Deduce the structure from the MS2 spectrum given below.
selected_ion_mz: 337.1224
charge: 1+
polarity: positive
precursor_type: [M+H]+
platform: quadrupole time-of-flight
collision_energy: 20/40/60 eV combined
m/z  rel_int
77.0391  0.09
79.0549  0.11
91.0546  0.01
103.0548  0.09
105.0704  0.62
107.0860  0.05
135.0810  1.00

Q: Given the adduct [M+H]+, what is the neutral mass? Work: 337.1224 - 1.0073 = 336.1151 Da.
Mass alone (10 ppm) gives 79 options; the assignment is C16H20N2O4S, error +2.2 ppm, RDBE 8.
Consistent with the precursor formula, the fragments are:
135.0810 C9H11O+, loss of C7H10N2O3S
107.0860 C8H11+, loss of C8H10N2O4S
105.0704 C8H9+, loss of C8H12N2O4S
103.0548 C8H7+, loss of C8H14N2O4S
79.0549 C6H7+, loss of C10H14N2O4S
77.0391 C6H5+, loss of C10H16N2O4S; phenyl
Fragment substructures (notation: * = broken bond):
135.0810 *Cc1cc(C)ccc1OC
107.0860 *Cc1cc(C)ccc1*
105.0704 *Cc1cc(C)ccc1*
103.0548 *Cc1cc(C)ccc1*
Hit: 2-[(2-methoxy-5-methylphenyl)methanesulfinyl]-N-(3-methyl-1,2-oxazol-5-yl)propanamide, C16H20N2O4S, COc1ccc(C)cc1CS(=O)C(C)C(=O)Nc1cc(C)no1
